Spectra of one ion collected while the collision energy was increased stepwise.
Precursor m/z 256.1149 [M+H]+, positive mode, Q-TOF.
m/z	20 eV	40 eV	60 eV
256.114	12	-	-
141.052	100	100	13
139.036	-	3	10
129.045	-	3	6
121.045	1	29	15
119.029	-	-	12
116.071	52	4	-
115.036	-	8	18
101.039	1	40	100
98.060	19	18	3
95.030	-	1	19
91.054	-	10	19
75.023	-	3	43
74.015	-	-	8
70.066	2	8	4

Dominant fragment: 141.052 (C8H7F2+) at low energy, 101.039 (C8H5+) at high energy.
1. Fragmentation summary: 141.052 C8H7F2+, 139.036 C8H5F2+, 121.045 C8H6F+, 119.029 C8H4F+, 116.071 C5H10NO2+, 115.036 C6H5F2+, 101.039 C8H5+, 98.060 C5H8NO+
2. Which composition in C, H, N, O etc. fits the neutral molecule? C13H15F2NO2
3. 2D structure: CC(c1ccc(F)c(F)c1)N1CCC(C(=O)O)C1
